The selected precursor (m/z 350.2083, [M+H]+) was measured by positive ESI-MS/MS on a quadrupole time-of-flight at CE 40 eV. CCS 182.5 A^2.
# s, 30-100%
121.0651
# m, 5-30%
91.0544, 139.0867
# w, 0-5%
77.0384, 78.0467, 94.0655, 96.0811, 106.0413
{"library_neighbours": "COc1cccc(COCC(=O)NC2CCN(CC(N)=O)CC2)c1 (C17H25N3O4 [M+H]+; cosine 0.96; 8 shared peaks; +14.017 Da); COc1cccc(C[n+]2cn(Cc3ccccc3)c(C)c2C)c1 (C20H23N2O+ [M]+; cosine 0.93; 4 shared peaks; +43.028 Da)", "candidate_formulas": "C11H24F5N7 (-0.9 ppm), C18H27N3O4 (+2.5 ppm), C16H32FN3S2 (-3.3 ppm); 29 CHNOPSFCl formulas within 10 ppm", "formula": "C18H27N3O4", "smiles": "COc1cccc(COC(C)C(=O)NC2CCN(CC(N)=O)CC2)c1"}
